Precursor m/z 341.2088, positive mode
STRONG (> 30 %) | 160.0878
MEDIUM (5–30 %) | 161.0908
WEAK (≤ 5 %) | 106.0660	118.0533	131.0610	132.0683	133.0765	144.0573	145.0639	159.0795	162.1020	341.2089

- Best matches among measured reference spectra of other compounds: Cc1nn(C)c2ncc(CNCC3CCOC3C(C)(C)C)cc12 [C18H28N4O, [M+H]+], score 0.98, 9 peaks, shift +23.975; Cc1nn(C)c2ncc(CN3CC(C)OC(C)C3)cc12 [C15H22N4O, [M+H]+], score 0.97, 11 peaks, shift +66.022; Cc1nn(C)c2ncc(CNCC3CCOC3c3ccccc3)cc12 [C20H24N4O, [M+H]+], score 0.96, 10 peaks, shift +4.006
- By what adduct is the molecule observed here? [M+H]+
- Which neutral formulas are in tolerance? C18H24N6O (+1.1 ppm), C15H30F2N2O2S (+5.6 ppm), C12H26F2N6O3 (-5.6 ppm); 34 CHNOPSFCl formulas within 10 ppm
- State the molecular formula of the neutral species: C18H24N6O
- Structure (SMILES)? O1CCCC(NCc2cnc3c(c2)c(C)nn3C)C1c1cnn(C)c1
- Instrument: Bruker timsTOF Pro 2
- Which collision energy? 20/40/60 eV combined
- Collision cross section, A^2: 188.2
